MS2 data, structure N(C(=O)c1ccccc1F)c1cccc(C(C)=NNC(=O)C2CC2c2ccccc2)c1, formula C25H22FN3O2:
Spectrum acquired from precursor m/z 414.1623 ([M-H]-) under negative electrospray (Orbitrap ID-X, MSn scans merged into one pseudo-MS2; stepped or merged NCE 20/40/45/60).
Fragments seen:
m/z 414.163 = 287 / 318.125 = 706 / 300.114 = 999 / 257.108 = 25 / 239.062 = 35 / 146.072 = 318 / 117.071 = 155 / 114.035 = 28 / 95.030 = 160 / 75.024 = 151 / 41.998 = 127.
